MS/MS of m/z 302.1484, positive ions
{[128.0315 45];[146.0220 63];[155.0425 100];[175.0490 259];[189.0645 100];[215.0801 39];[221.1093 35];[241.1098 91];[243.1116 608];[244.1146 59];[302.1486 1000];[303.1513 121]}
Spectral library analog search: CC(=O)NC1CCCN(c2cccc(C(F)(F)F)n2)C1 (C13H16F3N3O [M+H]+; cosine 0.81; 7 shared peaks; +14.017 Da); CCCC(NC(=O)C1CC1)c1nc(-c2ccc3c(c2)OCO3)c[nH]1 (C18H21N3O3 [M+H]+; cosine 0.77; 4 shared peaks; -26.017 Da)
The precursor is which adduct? [M+H]+
Exact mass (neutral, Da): 301.1402
Write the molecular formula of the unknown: C14H18F3N3O
Major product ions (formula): 243.1116 C12H14F3N2+; 215.0801 C10H10F3N2+; 189.0645 C8H8F3N2+; 175.0490 C7H6F3N2+; 146.0220 C6H3F3N+
Report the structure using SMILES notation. CC(=O)NCC1CCN(c2cccc(C(F)(F)F)n2)CC1
MS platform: Bruker timsTOF Pro 2
Collision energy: stepped 20/40/60 eV
CCS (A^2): 159.7
